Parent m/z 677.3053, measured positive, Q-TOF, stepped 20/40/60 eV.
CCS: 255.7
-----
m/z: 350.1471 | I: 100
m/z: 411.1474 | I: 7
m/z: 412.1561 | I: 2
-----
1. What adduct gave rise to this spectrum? [2M+Na]+
2. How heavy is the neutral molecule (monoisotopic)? 327.1583
3. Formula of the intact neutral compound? C18H21N3O3
4. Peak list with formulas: 350.1471 C18H21N3NaO3+
